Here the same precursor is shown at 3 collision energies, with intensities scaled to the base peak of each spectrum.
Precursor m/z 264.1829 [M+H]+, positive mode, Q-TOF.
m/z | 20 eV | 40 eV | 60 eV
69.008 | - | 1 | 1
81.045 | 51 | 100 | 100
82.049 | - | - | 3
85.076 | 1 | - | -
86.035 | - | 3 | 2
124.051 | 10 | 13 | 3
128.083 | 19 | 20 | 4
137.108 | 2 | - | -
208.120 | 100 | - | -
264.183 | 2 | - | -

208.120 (C9H14N5O+) is most intense at low collision energy but is overtaken by 81.045 (C4H5N2+) at high collision energy.
{"fragments": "208.120 C9H14N5O+, 128.083 C5H10N3O+, 124.051 C5H6N3O+, 81.045 C4H5N2+", "formula": "C13H21N5O", "smiles": "CC(C)c1noc(NCc2cnn(C(C)(C)C)c2)n1"}
